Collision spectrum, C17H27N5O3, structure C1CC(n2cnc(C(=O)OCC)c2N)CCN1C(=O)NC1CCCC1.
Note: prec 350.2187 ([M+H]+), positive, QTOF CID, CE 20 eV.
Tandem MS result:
84.0815 11 C5H10N+
168.0773 4 C7H10N3O2+
193.1087 3 C9H13N4O+
195.1501 10 C11H19N2O+
304.1772 100 C15H22N5O2+
350.2191 71 C17H28N5O3+
CCS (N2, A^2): 190.6
